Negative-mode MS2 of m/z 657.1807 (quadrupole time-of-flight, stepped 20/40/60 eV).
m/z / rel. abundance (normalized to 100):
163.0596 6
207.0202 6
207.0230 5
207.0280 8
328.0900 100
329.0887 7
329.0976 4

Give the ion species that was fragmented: [2M-H]-. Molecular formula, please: C15H15N5O2S. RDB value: 11. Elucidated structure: Cc1nc(-c2cc(C(=O)NCc3nc(C4CC4)n[nH]3)co2)cs1.
